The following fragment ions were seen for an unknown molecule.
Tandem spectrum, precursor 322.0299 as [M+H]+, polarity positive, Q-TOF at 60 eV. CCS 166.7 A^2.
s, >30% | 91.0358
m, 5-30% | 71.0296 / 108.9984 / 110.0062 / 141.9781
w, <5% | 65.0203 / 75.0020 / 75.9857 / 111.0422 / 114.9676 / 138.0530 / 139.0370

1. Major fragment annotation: 111.0422 C4H6F3+, 91.0358 C4H5F2+, 71.0296 C4H4F+
2. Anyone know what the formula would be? C11H10F3N3OS2
3. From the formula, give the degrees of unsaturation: 7
4. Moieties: amide; thiophene; trifluoromethyl
5. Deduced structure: CC(C)(C(=O)Nc1nc(-c2ccsc2)ns1)C(F)(F)F
